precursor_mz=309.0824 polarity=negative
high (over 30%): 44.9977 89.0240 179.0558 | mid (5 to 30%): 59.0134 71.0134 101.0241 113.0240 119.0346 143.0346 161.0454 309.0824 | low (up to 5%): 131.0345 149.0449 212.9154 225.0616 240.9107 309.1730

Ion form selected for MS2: [M+HCOO]-
Formula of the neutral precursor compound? C10H16O8
Loss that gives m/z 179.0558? C5H6O4
Q: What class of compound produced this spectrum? Organic oxygen compounds > Organooxygen compounds > Carbohydrates and carbohydrate conjugates
SMILES: C1(OC2OC(CO)C(O)C(O)C2O)COC(=O)C1
Compound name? Kinsenoside
Family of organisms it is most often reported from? Orchidaceae
Instrument: Orbitrap ID-X
CE: NCE 15
